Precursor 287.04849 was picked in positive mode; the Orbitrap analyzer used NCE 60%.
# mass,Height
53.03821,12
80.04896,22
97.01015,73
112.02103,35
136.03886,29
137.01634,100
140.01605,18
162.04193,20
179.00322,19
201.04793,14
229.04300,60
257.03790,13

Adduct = [M+H]+
Formula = C14H10N2O3S
Fragments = 229.04300 C12H9N2OS+; 137.01634 C6H5N2S+; 136.03886 C7H6NO2+
Smiles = c1cc(-c2csc(Nc3ccc4c(c3)OCO4)n2)co1
